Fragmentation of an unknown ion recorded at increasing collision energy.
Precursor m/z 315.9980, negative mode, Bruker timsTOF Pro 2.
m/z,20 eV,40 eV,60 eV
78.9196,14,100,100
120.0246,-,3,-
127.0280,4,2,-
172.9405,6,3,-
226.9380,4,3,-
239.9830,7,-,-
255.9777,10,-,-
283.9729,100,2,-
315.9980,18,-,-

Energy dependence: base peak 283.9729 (C11H8BrFNO2-) at low CE -> 78.9196 (Br-) at high CE.
ADDUCT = [M-H]-
FRAGMENTS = 283.9729 C11H8BrFNO2-; 78.9196 Br-
FORMULA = C12H13BrFNO3
SMILES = CCC(NC(=O)c1ccc(F)c(Br)c1)C(=O)OC
